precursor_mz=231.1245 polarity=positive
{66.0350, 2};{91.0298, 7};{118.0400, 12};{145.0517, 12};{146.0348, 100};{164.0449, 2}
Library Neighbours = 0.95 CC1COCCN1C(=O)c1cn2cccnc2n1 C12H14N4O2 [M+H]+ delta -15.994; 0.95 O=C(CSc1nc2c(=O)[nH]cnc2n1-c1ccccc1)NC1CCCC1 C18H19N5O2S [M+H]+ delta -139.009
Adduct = [M+H-H2O]+
Candidate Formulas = C12H16N4O2 (+1.9 ppm), C10H21N2O3P (-4.8 ppm), C11H20O6 (+7.3 ppm); 8 CHNOPSFCl formulas within 10 ppm
Formula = C12H16N4O2
Fragments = 146.0348 C7H4N3O+; 145.0517 C7H5N4+; 118.0400 C6H4N3+
Rdbe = 7
Groups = amide, alcohol, imidazole, pyrimidine
Name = N-(3-hydroxy-2-methylbutan-2-yl)imidazo[1,2-a]pyrimidine-2-carboxamide
Smiles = O=C(NC(C)(C)C(C)O)c1cn2cccnc2n1
Instrument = Bruker timsTOF Pro 2
Collision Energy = 40 eV
Ccs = 149.3
